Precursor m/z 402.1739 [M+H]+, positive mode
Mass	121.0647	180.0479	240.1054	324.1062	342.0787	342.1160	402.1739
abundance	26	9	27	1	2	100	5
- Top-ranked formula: C22H27NO4S
- Anyone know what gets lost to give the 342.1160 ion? C3H8O
- Are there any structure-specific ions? 121.0647 = methoxybenzyl
- Structural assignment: CCCOC(=O)c1c(NC(=O)CCc2ccc(OC)cc2)sc2c1CCCC2
- What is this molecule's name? propyl 2-{[3-(4-methoxyphenyl)propanoyl]amino}-4,5,6,7-tetrahydro-1-benzothiophene-3-carboxylate
- Instrument: Orbitrap ID-X
- CE: NCE 20
